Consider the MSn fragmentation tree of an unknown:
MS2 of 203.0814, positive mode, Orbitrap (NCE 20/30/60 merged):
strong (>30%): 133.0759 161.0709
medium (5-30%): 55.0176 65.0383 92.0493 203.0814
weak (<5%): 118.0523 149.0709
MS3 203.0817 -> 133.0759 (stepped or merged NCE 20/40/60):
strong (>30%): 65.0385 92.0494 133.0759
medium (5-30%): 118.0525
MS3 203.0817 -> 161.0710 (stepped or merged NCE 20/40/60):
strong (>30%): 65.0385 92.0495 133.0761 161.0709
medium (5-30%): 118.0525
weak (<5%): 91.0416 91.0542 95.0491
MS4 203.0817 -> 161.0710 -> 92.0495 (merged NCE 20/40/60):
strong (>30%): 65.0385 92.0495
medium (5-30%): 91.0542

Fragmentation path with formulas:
C11H11N2O2+ -(C3H2O2)-> C8H9N2+
C11H11N2O2+ -(C2H2O)-> C9H9N2O+
{"adduct": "[M+H-H2O]+", "formula": "C11H12N2O3", "smiles": "C(Cn1c(=O)n(C)c2ccccc21)C(=O)O"}
